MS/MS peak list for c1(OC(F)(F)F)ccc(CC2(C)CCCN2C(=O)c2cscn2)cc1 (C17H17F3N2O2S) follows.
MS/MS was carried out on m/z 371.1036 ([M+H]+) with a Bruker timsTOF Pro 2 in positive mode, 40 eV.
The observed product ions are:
83.991 (24), 109.045 (32), 111.986 (658), 129.012 (43), 141.012 (104), 175.037 (999), 189.053 (81), 201.053 (104)
